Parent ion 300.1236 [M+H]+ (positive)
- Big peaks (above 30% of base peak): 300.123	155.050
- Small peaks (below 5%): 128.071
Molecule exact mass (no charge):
299.1158
Possible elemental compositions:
C10H23ClN3O3P (-0.8 ppm), C17H17NO4 (+1.9 ppm), C8H22N5O3PS (-5.9 ppm), C8H16F3N7S (+7.8 ppm); 33 CHNOPSFCl formulas within 10 ppm
Formula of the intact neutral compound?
C17H17NO4
Name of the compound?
4-hydroxy-1-(naphthalene-2-carbonyl)piperidine-4-carboxylic acid
Resolved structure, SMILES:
O=C(c1ccc2ccccc2c1)N1CCC(O)(C(=O)O)CC1
MS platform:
Bruker timsTOF Pro 2
CE:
20 eV
CCS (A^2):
171.2
